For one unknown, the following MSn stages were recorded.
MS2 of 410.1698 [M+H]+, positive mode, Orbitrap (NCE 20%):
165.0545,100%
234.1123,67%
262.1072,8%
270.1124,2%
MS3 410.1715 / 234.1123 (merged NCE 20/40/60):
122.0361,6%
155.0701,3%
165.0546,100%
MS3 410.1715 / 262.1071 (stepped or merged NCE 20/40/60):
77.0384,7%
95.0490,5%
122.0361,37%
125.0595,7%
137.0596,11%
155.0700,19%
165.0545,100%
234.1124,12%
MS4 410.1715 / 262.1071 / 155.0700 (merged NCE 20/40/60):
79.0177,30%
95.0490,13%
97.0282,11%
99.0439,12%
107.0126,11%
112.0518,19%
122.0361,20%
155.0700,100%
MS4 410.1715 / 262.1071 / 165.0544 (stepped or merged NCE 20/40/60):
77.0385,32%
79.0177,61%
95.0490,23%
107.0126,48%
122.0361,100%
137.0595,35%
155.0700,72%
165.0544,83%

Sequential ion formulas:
C22H24N3O5+, minus C9H8N2O2 gives C13H16NO3+
1. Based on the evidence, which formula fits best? C22H23N3O5
2. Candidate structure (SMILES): c1cc(OC)ccc1-c1noc(C2CCCN2C(=O)c2c(OC)cccc2OC)n1
3. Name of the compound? 5-[1-(2,6-DIMETHOXYBENZOYL)PYRROLIDIN-2-YL]-3-(4-METHOXYPHENYL)-1,2,4-OXADIAZOLE
